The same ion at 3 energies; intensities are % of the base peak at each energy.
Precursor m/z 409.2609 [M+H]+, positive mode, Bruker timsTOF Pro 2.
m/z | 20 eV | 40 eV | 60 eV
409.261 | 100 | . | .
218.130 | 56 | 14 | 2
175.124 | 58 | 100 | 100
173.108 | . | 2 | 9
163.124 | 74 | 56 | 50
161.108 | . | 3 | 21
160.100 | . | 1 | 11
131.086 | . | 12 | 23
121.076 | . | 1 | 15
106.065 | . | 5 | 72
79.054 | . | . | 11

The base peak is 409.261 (C24H33N4O2+) when the collision energy is low and 175.124 (C11H15N2+) when it is high.
FRAGMENTS	218.130 C12H16N3O+, 175.124 C11H15N2+, 163.124 C10H15N2+, 161.108 C10H13N2+, 160.100 C10H12N2+, 131.086 C10H11+, 121.076 C7H9N2+, 106.065 C7H8N+
FORMULA	C24H32N4O2
SMILES	C(NC(=O)N1CCOC(CCc2ccccc2)C1)c1ccc(C)nc1N1CCCC1
